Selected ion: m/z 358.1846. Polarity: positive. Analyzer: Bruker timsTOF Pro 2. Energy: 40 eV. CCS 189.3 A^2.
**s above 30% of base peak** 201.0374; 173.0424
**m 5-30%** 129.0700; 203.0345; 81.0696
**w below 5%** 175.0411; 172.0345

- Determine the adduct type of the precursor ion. [M+H]+
- Ion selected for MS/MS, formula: C21H28NO2S+
- Deduce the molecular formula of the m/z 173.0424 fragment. C11H9S+
- Which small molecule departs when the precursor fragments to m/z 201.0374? C9H19NO
- Based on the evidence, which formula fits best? C21H27NO2S
- Give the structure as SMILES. Cc1ccc(-c2ccsc2C(=O)NCCCC2CCCCC2O)cc1
